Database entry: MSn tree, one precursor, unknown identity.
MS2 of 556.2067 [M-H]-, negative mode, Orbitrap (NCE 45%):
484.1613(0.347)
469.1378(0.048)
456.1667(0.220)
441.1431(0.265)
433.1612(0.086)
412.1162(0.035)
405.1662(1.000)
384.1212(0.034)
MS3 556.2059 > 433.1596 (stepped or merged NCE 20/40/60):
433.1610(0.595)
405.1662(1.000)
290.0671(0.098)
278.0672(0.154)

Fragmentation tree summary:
C26H31ClN7O5- -(C4H10ClNO)-> C22H21N6O4-
FORMULA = C26H32ClN7O5
SMILES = CNC(=O)COc1cc2cc(Nc3nc(N4CCC(C(=O)N(C)C)CC4)ncc3Cl)cc(OC)c2n(C)c1=O
